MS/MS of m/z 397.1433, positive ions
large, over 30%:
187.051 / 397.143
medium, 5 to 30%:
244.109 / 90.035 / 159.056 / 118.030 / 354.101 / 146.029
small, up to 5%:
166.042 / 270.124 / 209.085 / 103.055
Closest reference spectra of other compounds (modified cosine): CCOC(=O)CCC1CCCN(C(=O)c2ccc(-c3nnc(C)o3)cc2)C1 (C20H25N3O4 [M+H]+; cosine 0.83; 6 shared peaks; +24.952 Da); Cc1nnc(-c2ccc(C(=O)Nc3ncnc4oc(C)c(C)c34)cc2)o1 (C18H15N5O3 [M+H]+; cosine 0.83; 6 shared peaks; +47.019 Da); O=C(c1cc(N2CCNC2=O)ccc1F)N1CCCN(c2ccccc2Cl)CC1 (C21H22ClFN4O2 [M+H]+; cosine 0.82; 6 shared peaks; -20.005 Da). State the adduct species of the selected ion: [M+H]+. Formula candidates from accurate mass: C14H27ClF2O8 (-0.6 ppm), C21H21ClN4O2 (+1.8 ppm), C11H28Cl2FN6O2P (-3.1 ppm), C13H24F4N2O5S (+4.6 ppm), C15H25ClF4O5 (+8.5 ppm); 160 CHNOPSFCl formulas within 10 ppm. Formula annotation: C21H21ClN4O2. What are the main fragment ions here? 354.101 C19H17ClN3O2+, 244.109 C13H14N3O2+, 159.056 C9H7N2O+, 118.030 C7H4NO+, 90.035 C6H4N+. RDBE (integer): 13. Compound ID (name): 1-(2-chlorophenyl)-4-[4-(5-methyl-1,3,4-oxadiazol-2-yl)benzoyl]-1,4-diazepane. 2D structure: Cc1nnc(-c2ccc(C(=O)N3CCCN(c4ccccc4Cl)CC3)cc2)o1. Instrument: Bruker timsTOF Pro 2. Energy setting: 20/40/60 eV combined. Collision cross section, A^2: 196.9.
